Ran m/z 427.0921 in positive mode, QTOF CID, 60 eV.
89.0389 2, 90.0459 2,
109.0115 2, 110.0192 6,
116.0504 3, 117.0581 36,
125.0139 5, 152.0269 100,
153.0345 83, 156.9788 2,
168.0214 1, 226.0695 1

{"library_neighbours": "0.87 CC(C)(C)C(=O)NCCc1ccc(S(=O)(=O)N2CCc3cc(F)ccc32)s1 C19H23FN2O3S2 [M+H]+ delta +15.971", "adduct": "[M+H]+", "candidate_formulas": "C16H18N4O8S (+0.7 ppm), C14H18ClF3N6O2S (-1.0 ppm), C20H11ClN10 (-2.0 ppm), C19H23ClN2O3S2 (+2.3 ppm), C25H12F2N2O3 (+7.6 ppm); 297 CHNOPSFCl formulas within 10 ppm", "formula": "C19H23ClN2O3S2", "fragments": "152.0269 C8H7ClN+, 117.0581 C8H7N+, 110.0192 C6H6S+", "groups": "amide, aniline nitrogen, sulfonamide, benzene ring, thiophene, aryl chloride", "name": "N-(2-{5-[(4-chloro-2,3-dihydro-1H-indol-1-yl)sulfonyl]thiophen-2-yl}ethyl)-2,2-dimethylpropanamide", "smiles": "N(CCc1ccc(S(=O)(=O)N2CCc3c(Cl)cccc32)s1)C(=O)C(C)(C)C"}
